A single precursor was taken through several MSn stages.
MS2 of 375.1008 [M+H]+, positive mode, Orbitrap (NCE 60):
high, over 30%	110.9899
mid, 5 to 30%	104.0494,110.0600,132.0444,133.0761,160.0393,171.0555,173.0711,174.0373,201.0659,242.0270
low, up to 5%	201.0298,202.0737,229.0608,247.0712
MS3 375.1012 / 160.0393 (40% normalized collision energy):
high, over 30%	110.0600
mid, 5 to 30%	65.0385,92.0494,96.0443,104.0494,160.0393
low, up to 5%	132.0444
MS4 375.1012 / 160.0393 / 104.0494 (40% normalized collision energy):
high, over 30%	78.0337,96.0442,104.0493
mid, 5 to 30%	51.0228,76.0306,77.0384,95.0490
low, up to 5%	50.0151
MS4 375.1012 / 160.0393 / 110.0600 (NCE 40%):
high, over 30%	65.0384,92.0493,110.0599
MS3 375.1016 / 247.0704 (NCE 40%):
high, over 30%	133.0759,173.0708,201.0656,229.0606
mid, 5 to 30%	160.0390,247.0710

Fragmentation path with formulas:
C18H19N2O5S+, minus C9H13NO3S gives C9H6NO2+, minus C2O2 gives C7H6N+
C18H19N2O5S+, minus C6H8OS gives C12H11N2O4+
1. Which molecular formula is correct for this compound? C18H18N2O5S
2. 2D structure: O=C(C1=C(O)C(=O)N(CCOCCO)C1c1ccccn1)c1cccs1
